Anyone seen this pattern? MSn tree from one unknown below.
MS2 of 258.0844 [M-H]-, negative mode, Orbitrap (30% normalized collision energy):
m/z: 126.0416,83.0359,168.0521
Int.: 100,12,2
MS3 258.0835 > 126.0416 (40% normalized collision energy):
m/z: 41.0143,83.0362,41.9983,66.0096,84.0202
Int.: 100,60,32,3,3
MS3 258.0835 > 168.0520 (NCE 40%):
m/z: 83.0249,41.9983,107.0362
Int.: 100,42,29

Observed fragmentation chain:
C8H12N5O5- -(C5H8O4)-> C3H4N5O-
C8H12N5O5- -(C3H6O3)-> C5H6N5O2-
Formula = C8H13N5O5
Smiles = Nc1nc(N)n(C2OC(CO)C(O)C2O)c(=O)n1
Name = 6-Amino-5-azacytidine
